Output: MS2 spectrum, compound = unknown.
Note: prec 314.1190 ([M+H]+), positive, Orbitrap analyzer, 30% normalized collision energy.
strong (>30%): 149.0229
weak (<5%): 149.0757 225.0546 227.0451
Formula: C18H16FNO3
Groups: amide; benzene ring; aryl fluoride
Smiles: O=C(NCC1(c2ccc(F)cc2)CC1)c1ccc2c(c1)OCO2
